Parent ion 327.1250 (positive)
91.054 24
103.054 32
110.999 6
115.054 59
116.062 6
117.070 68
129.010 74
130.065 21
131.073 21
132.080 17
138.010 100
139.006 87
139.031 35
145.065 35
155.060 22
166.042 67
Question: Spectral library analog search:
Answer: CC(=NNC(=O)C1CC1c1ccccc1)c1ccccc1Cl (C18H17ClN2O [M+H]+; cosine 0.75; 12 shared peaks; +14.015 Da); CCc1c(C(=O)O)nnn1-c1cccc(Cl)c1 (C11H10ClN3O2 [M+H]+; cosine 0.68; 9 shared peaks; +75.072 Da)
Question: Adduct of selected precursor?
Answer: [M+H]+
Question: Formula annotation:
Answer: C19H19ClN2O
Question: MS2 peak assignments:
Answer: 166.042 C9H9ClN+; 138.010 C7H5ClN+; 117.070 C9H9+
Question: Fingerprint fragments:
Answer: 91.054 = benzyl/tropylium
Question: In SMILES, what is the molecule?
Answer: CCC(=NNC(=O)C1CC1c1ccccc1)c1cccc(Cl)c1
Question: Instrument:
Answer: Orbitrap ID-X
Question: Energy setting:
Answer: NCE 60%
